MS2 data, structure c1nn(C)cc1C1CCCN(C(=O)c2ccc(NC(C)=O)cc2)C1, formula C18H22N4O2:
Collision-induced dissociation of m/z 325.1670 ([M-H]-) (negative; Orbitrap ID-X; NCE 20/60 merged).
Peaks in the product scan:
| Ion m/z | Int. | annotation |
| ---: | ---: | ---: |
| 41.9980 | 4 | CNO- |
| 92.0500 | 7 | C6H6N- |
| 120.0449 | 4 | C7H6NO- |
| 147.0558 | 4 | C8H7N2O- |
| 199.0874 | 2 | C12H11N2O- |
| 281.1407 | 3 | C16H17N4O- |
| 283.1562 | 11 | C16H19N4O- |
| 325.1670 | 100 | C18H21N4O2- |
